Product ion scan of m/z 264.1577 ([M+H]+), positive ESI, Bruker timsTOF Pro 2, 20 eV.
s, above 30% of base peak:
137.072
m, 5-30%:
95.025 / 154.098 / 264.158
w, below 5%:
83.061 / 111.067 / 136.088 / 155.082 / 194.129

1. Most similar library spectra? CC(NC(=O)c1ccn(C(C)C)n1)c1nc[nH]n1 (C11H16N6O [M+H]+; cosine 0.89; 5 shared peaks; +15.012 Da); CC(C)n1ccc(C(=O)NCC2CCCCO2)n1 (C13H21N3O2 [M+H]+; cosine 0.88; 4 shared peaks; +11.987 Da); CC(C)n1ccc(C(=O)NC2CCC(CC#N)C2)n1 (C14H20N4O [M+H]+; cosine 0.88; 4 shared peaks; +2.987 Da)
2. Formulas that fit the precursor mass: C8H18FN7O2 (-0.7 ppm), C10H22ClN5O (-3.3 ppm), C11H17N7O (+3.7 ppm), C15H21NO3 (-6.5 ppm), C16H19F2N (+7.1 ppm); 12 CHNOPSFCl formulas within 10 ppm
3. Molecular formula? C11H17N7O
4. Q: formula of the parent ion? C11H18N7O+
5. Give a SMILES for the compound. CC(C)n1ccc(C(=O)NC(C)(C)c2nnn[nH]2)n1
6. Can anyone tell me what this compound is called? 1-(propan-2-yl)-N-[2-(1H-1,2,3,4-tetrazol-5-yl)propan-2-yl]-1H-pyrazole-3-carboxamide
